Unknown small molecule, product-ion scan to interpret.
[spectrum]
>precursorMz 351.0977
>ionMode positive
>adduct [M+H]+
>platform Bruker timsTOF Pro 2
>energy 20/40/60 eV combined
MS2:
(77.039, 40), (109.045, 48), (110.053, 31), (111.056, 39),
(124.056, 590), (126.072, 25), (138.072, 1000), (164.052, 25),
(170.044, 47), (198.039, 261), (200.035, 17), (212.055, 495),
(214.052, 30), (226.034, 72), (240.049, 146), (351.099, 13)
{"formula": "C17H16F2N2O2S", "smiles": "Cc1ccc(NC(=O)CSCC(=O)Nc2ccccc2F)cc1F", "name": "N-(3-fluoro-4-methylphenyl)-2-({[(2-fluorophenyl)carbamoyl]methyl}sulfanyl)acetamide"}
